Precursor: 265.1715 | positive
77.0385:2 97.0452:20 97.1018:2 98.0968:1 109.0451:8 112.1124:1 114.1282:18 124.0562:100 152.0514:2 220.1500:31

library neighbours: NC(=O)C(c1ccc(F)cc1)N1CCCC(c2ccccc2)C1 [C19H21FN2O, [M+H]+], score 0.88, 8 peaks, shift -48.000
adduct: [M+H]+
formula: C15H21FN2O
fragments: 220.1500 C14H19FN+; 124.0562 C7H7FN+; 114.1282 C7H16N+; 109.0451 C7H6F+; 97.0452 C6H6F+
diagnostic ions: 109.0451 = fluorobenzyl
groups: amide; tertiary amine; benzene ring; piperidine; aryl fluoride
smiles: CC1CC(C)CN(C(C(N)=O)c2ccc(F)cc2)C1
instrument: Bruker timsTOF Pro 2
collision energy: 40 eV
ccs: 160.6
